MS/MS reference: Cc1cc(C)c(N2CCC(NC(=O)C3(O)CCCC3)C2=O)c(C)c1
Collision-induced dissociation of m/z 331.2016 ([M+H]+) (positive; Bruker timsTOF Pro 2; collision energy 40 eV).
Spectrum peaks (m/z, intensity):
1) (148.112,100) (C10H14N+)
2) (219.150,34) (C13H19N2O+)
3) (202.123,13) (C13H16NO+)
4) (160.076,9) (C10H10NO+)
5) (201.139,8) (C13H17N2+)
6) (245.128,3) (C14H17N2O2+)
7) (95.049,3) (C6H7O+)
8) (119.086,3) (C9H11+)
9) (85.065,3) (C5H9O+)
10) (174.128,3) (C12H16N+)
11) (158.096,3) (C11H12N+)
12) (145.065,2) (C10H9O+)
Collision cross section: 184.0
